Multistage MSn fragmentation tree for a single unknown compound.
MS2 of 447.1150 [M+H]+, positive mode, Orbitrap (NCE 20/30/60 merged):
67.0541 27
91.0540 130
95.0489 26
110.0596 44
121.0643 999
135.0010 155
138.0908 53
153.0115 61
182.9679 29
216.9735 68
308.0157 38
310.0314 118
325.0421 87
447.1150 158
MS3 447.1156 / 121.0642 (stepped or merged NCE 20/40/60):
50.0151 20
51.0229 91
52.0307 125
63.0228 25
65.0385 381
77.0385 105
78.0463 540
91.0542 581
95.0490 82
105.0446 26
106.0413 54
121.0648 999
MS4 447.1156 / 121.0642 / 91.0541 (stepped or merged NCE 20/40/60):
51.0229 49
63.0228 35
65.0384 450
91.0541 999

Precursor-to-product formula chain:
C20H23N4O4S2+, minus C12H14N4O3S2 gives C8H9O+, minus CH2O gives C7H7+
1. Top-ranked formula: C20H22N4O4S2
2. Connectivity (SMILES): O=S(=O)(c1cccc2nsnc12)N1CCCC(C(=O)NCc2cccc(OC)c2)C1
